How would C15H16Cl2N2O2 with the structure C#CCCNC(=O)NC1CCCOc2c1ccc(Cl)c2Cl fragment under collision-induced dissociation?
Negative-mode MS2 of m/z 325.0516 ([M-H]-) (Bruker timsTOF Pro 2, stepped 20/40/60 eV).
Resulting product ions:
273.0212|1.00, 187.9670|0.48, 230.0162|0.48, 160.9571|0.21, 230.0095|0.17
Ion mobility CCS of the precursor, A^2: 175.8
